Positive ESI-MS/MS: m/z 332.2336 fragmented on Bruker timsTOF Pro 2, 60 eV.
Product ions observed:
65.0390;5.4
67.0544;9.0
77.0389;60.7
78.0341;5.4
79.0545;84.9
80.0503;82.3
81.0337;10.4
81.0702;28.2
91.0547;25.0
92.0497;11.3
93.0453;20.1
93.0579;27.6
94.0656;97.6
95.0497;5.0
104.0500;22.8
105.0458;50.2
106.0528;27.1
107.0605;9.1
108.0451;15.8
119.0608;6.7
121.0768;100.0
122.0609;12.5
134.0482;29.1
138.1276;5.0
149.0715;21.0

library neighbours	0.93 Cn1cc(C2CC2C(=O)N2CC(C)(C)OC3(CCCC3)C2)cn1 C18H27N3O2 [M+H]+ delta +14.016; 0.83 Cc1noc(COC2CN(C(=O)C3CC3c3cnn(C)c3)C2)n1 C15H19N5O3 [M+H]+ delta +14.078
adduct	[M+H]+
candidate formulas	C12H29N9S (-1.0 ppm), C19H29N3O2 (+1.0 ppm), C14H29F4N3O (+5.0 ppm); 13 CHNOPSFCl formulas within 10 ppm
formula	C19H29N3O2
fragments	121.0768 C7H9N2+; 94.0656 C6H8N+; 79.0545 C6H7+
smiles	CCOC1CC(N(C)C(=O)C2CC2c2cnn(C)c2)C12CCCC2
